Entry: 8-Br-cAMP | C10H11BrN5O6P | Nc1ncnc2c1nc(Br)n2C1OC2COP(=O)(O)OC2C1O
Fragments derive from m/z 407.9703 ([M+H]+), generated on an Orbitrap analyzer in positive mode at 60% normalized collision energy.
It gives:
69.0331 <4>;
97.0280 <7>;
98.9838 <6>;
135.0536 <5>;
136.0615 <5>;
171.9504 <2>;
213.9724 <100>
